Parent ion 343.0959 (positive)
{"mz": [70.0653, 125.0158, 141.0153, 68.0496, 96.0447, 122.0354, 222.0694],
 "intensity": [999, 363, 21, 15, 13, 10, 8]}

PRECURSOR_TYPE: [M+H]+. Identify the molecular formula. C17H15ClN4O2. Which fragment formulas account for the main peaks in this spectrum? 125.0158 C7H6Cl+; 70.0653 C4H8N+. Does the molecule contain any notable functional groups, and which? amide, nitrile, benzene ring, pyrrolidine, aryl chloride. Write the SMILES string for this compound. N#Cc1nccnc1OC1CCN(C(=O)Cc2ccc(Cl)cc2)C1. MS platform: Orbitrap ID-X. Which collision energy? NCE 60%.
